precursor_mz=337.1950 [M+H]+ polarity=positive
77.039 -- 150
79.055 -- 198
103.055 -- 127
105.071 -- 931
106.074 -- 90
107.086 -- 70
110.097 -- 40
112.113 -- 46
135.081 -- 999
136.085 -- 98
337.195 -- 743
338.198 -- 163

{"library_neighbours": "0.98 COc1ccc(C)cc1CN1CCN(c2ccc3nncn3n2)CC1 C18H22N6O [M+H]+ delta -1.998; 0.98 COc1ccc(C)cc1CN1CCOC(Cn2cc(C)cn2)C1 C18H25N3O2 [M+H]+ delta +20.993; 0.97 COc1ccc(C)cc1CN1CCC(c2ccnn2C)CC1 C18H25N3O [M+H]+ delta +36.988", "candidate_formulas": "C26H24 (-0.2 ppm), C18H28N2O2S (+1.7 ppm), C13H23F3N6O (-2.4 ppm), C17H33ClO2S (-3.7 ppm); 32 CHNOPSFCl formulas within 10 ppm", "formula": "C18H28N2O2S", "fragments": "135.081 C9H11O+; 105.071 C8H9+; 79.055 C6H7+", "groups": "amide; methoxy; tertiary amine; thioether; benzene ring; piperidine", "smiles": "CCN1CCC(NC(=O)CSCc2cc(C)ccc2OC)CC1", "instrument": "Bruker timsTOF Pro 2", "collision_energy": "20/40/60 eV combined", "ccs": "176.4"}
